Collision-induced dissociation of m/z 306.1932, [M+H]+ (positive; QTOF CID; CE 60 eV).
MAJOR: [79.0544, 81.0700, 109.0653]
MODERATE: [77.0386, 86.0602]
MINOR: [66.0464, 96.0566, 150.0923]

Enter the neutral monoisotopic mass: 305.1852. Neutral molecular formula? C15H23N5O2. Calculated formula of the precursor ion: C15H24N5O2+. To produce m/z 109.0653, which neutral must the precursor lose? C8H15N5O. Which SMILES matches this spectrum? N1(C2CCCCC2C(=O)NCc2nc(C)n[nH]2)CCCC1=O.
